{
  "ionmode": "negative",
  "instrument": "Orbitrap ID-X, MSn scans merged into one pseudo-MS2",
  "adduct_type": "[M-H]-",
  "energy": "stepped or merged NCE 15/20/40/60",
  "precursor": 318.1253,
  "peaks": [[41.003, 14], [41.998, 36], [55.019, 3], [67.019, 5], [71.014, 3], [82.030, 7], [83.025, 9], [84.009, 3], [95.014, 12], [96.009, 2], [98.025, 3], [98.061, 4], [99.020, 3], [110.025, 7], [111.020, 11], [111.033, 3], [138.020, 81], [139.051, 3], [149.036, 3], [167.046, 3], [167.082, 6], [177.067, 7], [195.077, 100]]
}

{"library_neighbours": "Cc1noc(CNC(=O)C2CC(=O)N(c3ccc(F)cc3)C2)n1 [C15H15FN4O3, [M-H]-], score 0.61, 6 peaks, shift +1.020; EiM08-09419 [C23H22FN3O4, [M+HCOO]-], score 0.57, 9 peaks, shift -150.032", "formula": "C16H18FN3O3", "fragments": "195.077 C9H11N2O3-, 138.020 C6H4NO3-, 95.014 C5H3O2-, 41.998 CNO-, 41.003 C2HO-", "rdbe": "9", "groups": "amide; lactam; benzene ring; aryl fluoride", "name": "N-[2-(azetidin-1-yl)-2-oxoethyl]-1-(4-fluorophenyl)-5-oxopyrrolidine-3-carboxamide", "smiles": "O=C(NCC(=O)N1CCC1)C1CC(=O)N(c2ccc(F)cc2)C1"}
